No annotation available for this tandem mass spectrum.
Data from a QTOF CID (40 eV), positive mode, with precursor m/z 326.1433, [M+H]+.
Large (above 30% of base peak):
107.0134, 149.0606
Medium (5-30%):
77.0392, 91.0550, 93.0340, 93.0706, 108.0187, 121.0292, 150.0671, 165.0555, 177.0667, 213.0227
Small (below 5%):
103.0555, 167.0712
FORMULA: C16H23NO4S
SMILES: O=S(=O)(NCC1CCCCC1)c1ccc2c(c1)OCCCO2
